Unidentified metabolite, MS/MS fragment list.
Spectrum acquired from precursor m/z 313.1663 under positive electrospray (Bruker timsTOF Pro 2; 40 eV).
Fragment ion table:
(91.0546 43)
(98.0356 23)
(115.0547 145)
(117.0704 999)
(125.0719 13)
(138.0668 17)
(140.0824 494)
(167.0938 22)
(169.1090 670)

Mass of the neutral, [M+H]+ basis: 313.1663 - 1.0073 = 312.1590 Da
Taking C17H20N4O2 from the 32 candidates at 10 ppm (+1.3 ppm error, RDBE 10).
Fragments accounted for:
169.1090 C7H13N4O+, loss of C10H8O
140.0824 C6H10N3O+, loss of C11H11NO
117.0704 C9H9+, loss of C8H12N4O2
115.0547 C9H7+, loss of C8H14N4O2
91.0546 C7H7+, loss of C10H14N4O2; benzyl/tropylium
Matched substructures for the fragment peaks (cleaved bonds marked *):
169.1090 *N1CCCC(c2nc(=O)[nH][nH]2)C1
117.0704 *C1Cc2ccccc2C1
115.0547 *C1Cc2ccccc2C1
Verdict: O=C(C1Cc2ccccc2C1)N1CCCC(c2nc(=O)[nH][nH]2)C1 (formula C17H20N4O2).
